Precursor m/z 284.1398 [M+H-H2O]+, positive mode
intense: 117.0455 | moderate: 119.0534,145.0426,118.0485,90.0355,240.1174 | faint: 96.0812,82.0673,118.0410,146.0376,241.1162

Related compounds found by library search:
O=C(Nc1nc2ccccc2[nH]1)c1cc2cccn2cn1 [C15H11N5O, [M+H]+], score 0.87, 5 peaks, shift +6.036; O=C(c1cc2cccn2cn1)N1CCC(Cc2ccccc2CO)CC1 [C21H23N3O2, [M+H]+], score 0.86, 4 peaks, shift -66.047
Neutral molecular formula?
C16H19N3O3
Peak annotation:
117.0455 C7H5N2+; 96.0812 C6H10N+; 90.0355 C6H4N+
Assigned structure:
C(=O)(c1ccc(C#N)c(C)n1)N1CCCC(CCC(=O)O)C1
Annotated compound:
3-[1-(5-cyano-6-methylpyridine-2-carbonyl)piperidin-3-yl]propanoic acid
Which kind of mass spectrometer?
Bruker timsTOF Pro 2
Energy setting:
40 eV
Collision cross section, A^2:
162.0
